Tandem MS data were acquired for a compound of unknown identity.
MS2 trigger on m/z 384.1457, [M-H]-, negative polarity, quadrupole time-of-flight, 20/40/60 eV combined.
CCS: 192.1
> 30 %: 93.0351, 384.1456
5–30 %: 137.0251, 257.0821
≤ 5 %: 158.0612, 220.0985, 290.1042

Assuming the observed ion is [M-H]-, M is 384.1457 + 1.0073 = 385.1530 Da.
The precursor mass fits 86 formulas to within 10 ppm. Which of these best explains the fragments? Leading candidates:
C14H23N7O4S -0.6 ppm, 100%
C21H23NO6 +1.1 ppm, 100%
C22H19N5O2 -2.3 ppm, 100%
C15H24FN7S2 +2.9 ppm, 100%
C20H18F3N5 +4.0 ppm, 100%
Equally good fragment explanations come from C21H23NO6 and C22H19N5O2. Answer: C21H23NO6, with +1.1 ppm error and RDBE 11.
Fragment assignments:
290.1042 C15H16NO5-, loss of C6H6O
257.0821 C15H13O4-, loss of C6H9NO2
220.0985 C12H14NO3-, loss of C9H8O3
137.0251 C7H5O3-, loss of C14H17NO3
93.0351 C6H5O-, loss of C15H17NO5
Likely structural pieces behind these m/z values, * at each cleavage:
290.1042 *CCOc1ccccc1C(=O)N1CCOC(CC(=O)O)C1
93.0351 *Oc1ccccc1
Our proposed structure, c1ccc(C(=O)N2CCOC(CC(=O)O)C2)c(OCCOc2ccccc2)c1, matches the formula C21H23NO6.
